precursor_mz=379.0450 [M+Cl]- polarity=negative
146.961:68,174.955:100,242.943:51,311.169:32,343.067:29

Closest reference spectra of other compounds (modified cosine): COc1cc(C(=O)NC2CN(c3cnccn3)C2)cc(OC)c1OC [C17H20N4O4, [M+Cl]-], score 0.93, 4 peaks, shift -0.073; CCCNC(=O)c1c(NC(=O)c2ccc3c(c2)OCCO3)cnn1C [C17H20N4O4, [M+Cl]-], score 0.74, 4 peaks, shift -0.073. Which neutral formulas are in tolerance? C13H14F2N4O3S (+0.4 ppm), C14H7F3N8 (+3.0 ppm), C15H15ClF6 (-3.0 ppm); 54 CHNOPSFCl formulas within 5 ppm. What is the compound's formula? C13H14F2N4O3S. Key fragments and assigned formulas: 343.067 C13H13F2N4O3S-. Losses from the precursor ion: ClH (hydrogen chloride) to 343.067. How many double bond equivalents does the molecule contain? 8. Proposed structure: O=S(=O)(NCC1CCC(c2ncn[nH]2)O1)c1ccc(F)cc1F. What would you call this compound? 2,4-difluoro-N-{[(2R,5S)-5-(1H-1,2,4-triazol-5-yl)oxolan-2-yl]methyl}benzene-1-sulfonamide. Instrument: Orbitrap ID-X. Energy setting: NCE 15/20/60 merged.
